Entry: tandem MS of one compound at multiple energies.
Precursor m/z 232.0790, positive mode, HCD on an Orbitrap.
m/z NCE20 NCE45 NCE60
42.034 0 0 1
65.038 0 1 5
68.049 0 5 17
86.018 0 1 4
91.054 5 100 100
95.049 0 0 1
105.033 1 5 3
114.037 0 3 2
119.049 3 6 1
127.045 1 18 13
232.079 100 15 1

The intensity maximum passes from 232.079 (C13H14NOS+) at low energy to 91.054 (C7H7+) at high energy.
1. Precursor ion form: [M]+
2. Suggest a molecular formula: C13H14NOS+
3. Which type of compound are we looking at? Organooxygen compounds / Carbonyl compounds
4. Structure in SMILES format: [n+]1(CC(=O)c2ccccc2)csc(C)c1C
5. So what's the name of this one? Alagebrium
